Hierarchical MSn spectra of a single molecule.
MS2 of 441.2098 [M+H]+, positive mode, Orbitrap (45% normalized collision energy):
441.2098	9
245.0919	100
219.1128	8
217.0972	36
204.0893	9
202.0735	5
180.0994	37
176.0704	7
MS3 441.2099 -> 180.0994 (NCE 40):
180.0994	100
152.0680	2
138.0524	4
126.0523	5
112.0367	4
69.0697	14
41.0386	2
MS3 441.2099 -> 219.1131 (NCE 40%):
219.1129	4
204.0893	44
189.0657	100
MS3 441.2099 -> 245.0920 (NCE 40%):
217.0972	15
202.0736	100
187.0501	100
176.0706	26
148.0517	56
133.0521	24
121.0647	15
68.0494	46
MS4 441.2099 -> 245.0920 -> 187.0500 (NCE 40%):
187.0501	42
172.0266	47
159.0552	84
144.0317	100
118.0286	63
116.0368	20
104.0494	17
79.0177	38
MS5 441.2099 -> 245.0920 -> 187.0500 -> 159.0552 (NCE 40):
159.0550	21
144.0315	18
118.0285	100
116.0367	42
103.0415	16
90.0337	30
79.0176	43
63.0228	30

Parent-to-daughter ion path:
C21H28F3N4O3+ -(C13H15N3O3)-> C8H13F3N+
C21H28F3N4O3+ -(C9H13F3N2O)-> C12H15N2O2+
C21H28F3N4O3+ -(C8H15F3N2)-> C13H13N2O3+ -(C3H6O)-> C10H7N2O2+ -(CO)-> C9H7N2O+
Formula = C21H27F3N4O3
Smiles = C1CN(CC(F)(F)F)CCC1CNC(=O)c1cc(-c2cc(OC)ccc2OC)nn1C
